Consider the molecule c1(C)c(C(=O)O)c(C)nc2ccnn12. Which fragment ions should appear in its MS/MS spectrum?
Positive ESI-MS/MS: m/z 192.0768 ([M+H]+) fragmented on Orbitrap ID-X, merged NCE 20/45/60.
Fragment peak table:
42.0336:5 53.0383:10 67.0174:6 68.0491:3 80.0491:9 81.0443:2 81.0569:2 108.0440:5 108.0552:8 119.0600:4 146.0710:12[C8H8N3+] 174.0661:26[C9H8N3O+] 192.0767:100[C9H10N3O2+]
